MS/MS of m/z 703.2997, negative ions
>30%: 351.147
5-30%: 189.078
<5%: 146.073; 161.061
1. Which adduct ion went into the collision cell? [2M-H]-
2. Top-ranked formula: C19H20N4O3
3. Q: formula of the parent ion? C38H39N8O6-
4. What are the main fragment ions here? 351.147 C19H19N4O3-, 189.078 C9H9N4O-
5. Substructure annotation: carboxylic acid, amide, benzene ring, pyrazole, pyrimidine
6. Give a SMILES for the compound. Cc1cc2ncc(C(=O)NC(c3ccccc3)C(C)C(=O)O)c(C)n2n1
7. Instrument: Bruker timsTOF Pro 2
8. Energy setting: stepped 20/40/60 eV
9. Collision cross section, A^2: 252.7
